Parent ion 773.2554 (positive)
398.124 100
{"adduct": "[2M+Na]+", "formula": "C20H17N5O3", "instrument": "Bruker timsTOF Pro 2", "collision_energy": "20 eV", "ccs": "274.1"}
